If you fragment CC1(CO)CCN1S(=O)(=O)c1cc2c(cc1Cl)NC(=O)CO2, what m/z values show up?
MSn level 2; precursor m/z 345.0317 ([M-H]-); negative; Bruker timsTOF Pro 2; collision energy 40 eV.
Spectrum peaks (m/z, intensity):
145.018 3
152.998 2
180.994 100
196.989 22
209.003 5 C8H5N2O3S-
244.956 9
272.976 16 C9H6ClN2O4S-
317.038 7 C12H14ClN2O4S-
345.033 10 C13H14ClN2O5S-
Collision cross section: 173.0
